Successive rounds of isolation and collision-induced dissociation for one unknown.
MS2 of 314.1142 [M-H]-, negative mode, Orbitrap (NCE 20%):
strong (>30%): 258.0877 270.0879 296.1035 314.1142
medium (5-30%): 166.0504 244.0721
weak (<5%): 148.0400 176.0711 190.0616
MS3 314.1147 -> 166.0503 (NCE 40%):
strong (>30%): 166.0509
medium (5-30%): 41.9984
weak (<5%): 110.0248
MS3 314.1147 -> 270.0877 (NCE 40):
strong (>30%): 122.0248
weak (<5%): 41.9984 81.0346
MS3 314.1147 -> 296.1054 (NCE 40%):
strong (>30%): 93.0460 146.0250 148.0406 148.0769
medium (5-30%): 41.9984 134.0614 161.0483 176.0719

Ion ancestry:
C16H16N3O4- -(C8H8N2O)-> C8H8NO3-
C16H16N3O4- -(C2H4O)-> C14H12N3O3-
C16H16N3O4- -(H2O)-> C16H14N3O3-
Proposed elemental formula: C16H17N3O4
Structure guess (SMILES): CC(C(=O)Nc1ccncc1)N1C(=O)C2C3CCC(O3)C2C1=O
